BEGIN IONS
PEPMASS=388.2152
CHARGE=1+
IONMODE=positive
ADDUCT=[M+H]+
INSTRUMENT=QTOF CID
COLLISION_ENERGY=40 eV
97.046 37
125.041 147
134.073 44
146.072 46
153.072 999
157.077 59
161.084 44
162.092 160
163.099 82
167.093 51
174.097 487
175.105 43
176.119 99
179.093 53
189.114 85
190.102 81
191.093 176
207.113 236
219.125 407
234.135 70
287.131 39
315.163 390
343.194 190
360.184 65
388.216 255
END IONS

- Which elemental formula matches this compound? C20H26FN5O2
- Which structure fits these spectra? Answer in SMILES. CCOc1cc(F)cc(CNC2CCN(c3nc(C(N)=O)nc(C)c3C)C2)c1
- Which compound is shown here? 4-[(3R)-3-{[(3-ethoxy-5-fluorophenyl)methyl]amino}pyrrolidin-1-yl]-5,6-dimethylpyrimidine-2-carboxamide
